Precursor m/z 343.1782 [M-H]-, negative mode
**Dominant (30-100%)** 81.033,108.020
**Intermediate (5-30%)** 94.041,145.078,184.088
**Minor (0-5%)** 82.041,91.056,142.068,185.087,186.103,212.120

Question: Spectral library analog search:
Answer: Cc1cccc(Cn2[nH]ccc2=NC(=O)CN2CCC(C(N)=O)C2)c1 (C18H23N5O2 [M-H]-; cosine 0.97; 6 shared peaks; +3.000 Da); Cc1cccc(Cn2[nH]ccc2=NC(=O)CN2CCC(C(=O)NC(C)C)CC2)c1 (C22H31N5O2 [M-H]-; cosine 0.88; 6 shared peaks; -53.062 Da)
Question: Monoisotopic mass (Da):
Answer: 344.1848
Question: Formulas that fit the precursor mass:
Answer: C18H24N4O3 (+1.8 ppm), C10H28N6O5S (+3.7 ppm), C14H28F3N2O2P (+4.1 ppm); 43 CHNOPSFCl formulas within 10 ppm
Question: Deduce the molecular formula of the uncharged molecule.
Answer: C18H24N4O3
Question: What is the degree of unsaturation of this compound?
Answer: 9
Question: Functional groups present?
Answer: alcohol, tertiary amine, benzene ring, pyrazole
Question: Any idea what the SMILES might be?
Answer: Cc1cccc(Cn2[nH]ccc2=NC(=O)CN2CCOCC(O)C2)c1
Question: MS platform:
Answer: Bruker timsTOF Pro 2
Question: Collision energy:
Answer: 60 eV
Question: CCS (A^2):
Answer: 186.4
